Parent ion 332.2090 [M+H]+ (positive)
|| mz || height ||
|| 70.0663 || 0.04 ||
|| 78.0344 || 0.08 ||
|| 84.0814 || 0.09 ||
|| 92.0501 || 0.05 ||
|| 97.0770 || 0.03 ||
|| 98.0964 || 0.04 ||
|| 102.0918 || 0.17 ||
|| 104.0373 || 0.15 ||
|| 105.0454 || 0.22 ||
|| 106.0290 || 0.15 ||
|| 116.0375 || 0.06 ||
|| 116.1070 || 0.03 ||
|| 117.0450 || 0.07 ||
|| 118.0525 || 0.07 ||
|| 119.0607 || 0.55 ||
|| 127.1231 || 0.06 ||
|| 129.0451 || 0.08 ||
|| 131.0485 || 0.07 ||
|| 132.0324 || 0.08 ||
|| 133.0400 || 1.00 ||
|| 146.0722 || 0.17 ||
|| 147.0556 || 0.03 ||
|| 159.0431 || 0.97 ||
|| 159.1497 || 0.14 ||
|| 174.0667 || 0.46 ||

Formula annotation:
C17H25N5O2
Annotated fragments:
174.0667 C9H8N3O+; 146.0722 C8H8N3+; 133.0400 C7H5N2O+; 119.0607 C7H7N2+; 106.0290 C6H4NO+; 105.0454 C6H5N2+; 104.0373 C6H4N2+; 102.0918 C5H12NO+
Substructure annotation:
amide; methoxy; tertiary amine; piperazine; pyrazole
2D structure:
COCCN1CCN(C(=O)c2c[nH]cc2-c2cnn(C)c2)CC1C
Which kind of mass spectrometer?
Bruker timsTOF Pro 2
CE:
60 eV
CCS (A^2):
177.0
